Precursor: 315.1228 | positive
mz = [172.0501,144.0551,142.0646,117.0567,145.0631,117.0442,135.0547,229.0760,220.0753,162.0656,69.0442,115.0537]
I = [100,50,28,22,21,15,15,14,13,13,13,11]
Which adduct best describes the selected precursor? [M+H]+. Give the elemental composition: C19H14N4O. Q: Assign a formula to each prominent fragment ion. 229.0760 C16H9N2+; 172.0501 C9H6N3O+; 145.0631 C8H7N3+; 144.0551 C8H6N3+; 142.0646 C10H8N+; 69.0442 C3H5N2+. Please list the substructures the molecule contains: amide; benzene ring; pyridine; pyrazole. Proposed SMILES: c1ccnn1-c1ccc(C(=O)Nc2ccc3ccccc3c2)cn1. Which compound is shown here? N-(2-naphthyl)-6-(1H-pyrazol-1-yl)nicotinamide. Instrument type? Orbitrap ID-X. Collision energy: NCE 60.
